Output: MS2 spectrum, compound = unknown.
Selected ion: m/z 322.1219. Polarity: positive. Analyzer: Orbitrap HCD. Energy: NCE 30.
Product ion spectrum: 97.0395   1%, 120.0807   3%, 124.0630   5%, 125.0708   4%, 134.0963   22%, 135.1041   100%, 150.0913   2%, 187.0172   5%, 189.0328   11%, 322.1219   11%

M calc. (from [M+H]+): 322.1219 - 1.0073 = 321.1146 Da
Mass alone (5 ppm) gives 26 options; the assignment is C15H19N3O3S, error -0.3 ppm, RDBE 8.
So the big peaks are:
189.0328 C6H9N2O3S+, loss of C9H11N
187.0172 C6H7N2O3S+, loss of C9H13N
135.1041 C9H13N+, loss of C6H7N2O3S
134.0963 C9H12N+, loss of C6H8N2O3S
124.0630 C6H8N2O+, loss of C9H12NO2S
Pieces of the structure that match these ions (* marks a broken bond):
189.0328 *S(=O)(=O)c1cnn2c1OCCC2
187.0172 *S(=O)(=O)c1cnn2c1OCCC2
135.1041 *N(C)c1cccc(C)c1C
134.0963 *N(C)c1cccc(C)c1C
With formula C15H19N3O3S, the structure that explains the spectrum is Cc1cccc(N(C)S(=O)(=O)c2cnn3c2OCCC3)c1C.
